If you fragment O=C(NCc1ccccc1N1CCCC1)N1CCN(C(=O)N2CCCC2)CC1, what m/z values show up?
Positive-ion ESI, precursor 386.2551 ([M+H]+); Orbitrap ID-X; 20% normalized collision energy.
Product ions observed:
#Peak m/z	Height %	label
203.1177	100	C12H15N2O+
184.1442	25	C9H18N3O+
160.1118	18	C11H14N+
148.1117	9	C10H14N+
386.2555	6	C21H32N5O2+
100.0754	4	C5H10NO+
239.1500	4	C11H19N4O2+
